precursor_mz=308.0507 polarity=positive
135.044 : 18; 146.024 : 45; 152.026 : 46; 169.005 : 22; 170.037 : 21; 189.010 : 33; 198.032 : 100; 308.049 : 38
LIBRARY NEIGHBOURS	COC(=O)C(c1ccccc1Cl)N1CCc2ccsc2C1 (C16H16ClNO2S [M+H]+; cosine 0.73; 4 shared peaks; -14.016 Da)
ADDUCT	[M+H]+
CANDIDATE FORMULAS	C15H14ClNO2S (+0.2 ppm), C10H11F2N3O4S (-1.3 ppm), C12H12ClF2NO4 (+3.7 ppm), C9H9F3N5O2P (-3.8 ppm), C10H14ClF4NOS (+4.4 ppm); 34 CHNOPSFCl formulas within 5 ppm
FORMULA	C15H14ClNO2S
PRECURSOR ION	C15H15ClNO2S+
FRAGMENTS	198.032 C9H9ClNO2+; 189.010 C11H6ClO+; 170.037 C8H9ClNO+; 169.005 C8H6ClO2+; 152.026 C8H7ClN+; 146.024 C8H4NO2+; 135.044 C8H7O2+
RDBE	9
CLASS	Carboxylic acids and derivatives
SMILES	O=C(O)C(c1ccccc1Cl)N1CCc2sccc2C1
NAME	clopidogrel carboxylic acid
INSTRUMENT	Orbitrap ID-X
COLLISION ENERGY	NCE 30
